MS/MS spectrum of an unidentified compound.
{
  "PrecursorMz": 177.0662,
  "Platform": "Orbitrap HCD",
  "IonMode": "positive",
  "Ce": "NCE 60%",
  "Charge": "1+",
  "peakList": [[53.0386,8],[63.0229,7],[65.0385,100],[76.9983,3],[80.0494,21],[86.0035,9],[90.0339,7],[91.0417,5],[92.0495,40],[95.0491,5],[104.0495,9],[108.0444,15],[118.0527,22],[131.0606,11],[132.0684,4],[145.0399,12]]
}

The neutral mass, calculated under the [M+H]+ assumption, is 177.0662 - 1.0073 = 176.0589 Da.
2 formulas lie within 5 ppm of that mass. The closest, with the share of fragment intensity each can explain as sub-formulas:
C9H8N2O2 +2.0 ppm, 96%
C6H9FN2O3 -4.5 ppm, 53%
No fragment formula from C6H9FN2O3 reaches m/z 118.0527, yet C9H8N2O2 explains it as C7H6N2+.
Highest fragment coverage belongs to C9H8N2O2, which deviates by +2.0 ppm and has RDBE 7.
How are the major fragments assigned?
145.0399 C8H5N2O+, loss of CH4O
132.0684 C8H8N2+, loss of CHO2
131.0606 C8H7N2+, loss of formic acid (or H2O + CO) (CH2O2)
118.0527 C7H6N2+, loss of C2H3O2
Product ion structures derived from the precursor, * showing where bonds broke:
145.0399 *C(=O)c1ccc2n[nH]c(*)c2c1
132.0684 *c1ccc2n[nH]c(C)c2c1
131.0606 *c1ccc2n[nH]c(C)c2c1
118.0527 *c1ccc2n[nH]c(*)c2c1
Our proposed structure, Cc1[nH]nc2ccc(C(=O)O)cc12, matches the formula C9H8N2O2.
